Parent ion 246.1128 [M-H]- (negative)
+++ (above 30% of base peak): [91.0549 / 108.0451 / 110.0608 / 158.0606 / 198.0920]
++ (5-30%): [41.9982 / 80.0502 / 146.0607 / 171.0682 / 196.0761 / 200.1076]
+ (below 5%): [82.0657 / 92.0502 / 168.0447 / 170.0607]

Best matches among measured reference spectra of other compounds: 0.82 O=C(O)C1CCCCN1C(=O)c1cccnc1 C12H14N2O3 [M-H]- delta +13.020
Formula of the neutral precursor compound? C14H17NO3
Any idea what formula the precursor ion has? C14H16NO3-
Assign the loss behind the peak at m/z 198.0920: CH4O2
Any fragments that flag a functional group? 41.9982 = cyanate
Exam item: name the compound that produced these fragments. 1-(3-METHYLBENZOYL)PIPERIDINE-2-CARBOXYLIC ACID
Can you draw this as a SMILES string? Cc1cccc(C(=O)N2CCCCC2C(=O)O)c1
Instrument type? Orbitrap ID-X
Which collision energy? NCE 60
